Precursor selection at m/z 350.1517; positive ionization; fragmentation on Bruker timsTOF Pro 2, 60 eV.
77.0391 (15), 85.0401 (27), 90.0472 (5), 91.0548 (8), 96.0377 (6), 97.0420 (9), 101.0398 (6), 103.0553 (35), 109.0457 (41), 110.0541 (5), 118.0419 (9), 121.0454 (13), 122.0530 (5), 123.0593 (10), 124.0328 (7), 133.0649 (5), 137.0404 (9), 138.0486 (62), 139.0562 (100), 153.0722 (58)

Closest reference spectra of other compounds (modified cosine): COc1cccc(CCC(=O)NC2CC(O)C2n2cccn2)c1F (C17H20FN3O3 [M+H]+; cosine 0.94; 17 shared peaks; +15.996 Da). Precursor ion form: [M+H]+. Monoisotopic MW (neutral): 349.1438. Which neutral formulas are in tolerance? C9H22ClF2N7O3 (+1.0 ppm), C17H20FN3O4 (+1.8 ppm), C11H21FN7O3P (+4.8 ppm), C10H25F2N5O2S2 (+7.6 ppm), C16H28ClNO3S (-9.8 ppm); 62 CHNOPSFCl formulas within 10 ppm. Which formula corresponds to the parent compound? C17H20FN3O4. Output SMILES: COc1cccc(CCC(=O)NC2COCC2Oc2cn[nH]c2)c1F.
